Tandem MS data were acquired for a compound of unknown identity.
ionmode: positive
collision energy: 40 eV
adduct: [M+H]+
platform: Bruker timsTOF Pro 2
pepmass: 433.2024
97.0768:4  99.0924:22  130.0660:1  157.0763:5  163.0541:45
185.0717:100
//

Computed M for [M+H]+: 433.2024 - 1.0073 = 432.1951
Taking C20H28N6O3S from the 155 candidates at 10 ppm (+1.8 ppm error, RDBE 10).
What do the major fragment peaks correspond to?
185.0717 C11H9N2O+, loss of C9H20N4O2S
157.0763 C10H9N2+, loss of C10H20N4O3S
99.0924 C5H11N2+, loss of C15H18N4O3S
97.0768 C5H9N2+, loss of C15H20N4O3S
Candidate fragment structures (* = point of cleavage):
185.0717 *C(=O)c1ccc(-n2cc(C)cn2)cc1
157.0763 *c1ccc(-n2cc(C)cn2)cc1
99.0924 *N1CCN(C)CC1
97.0768 *N1CCN(C)CC1
Correct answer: Cc1cnn(-c2ccc(C(=O)N3CCN(S(=O)(=O)N4CCN(C)CC4)CC3)cc2)c1 with formula C20H28N6O3S
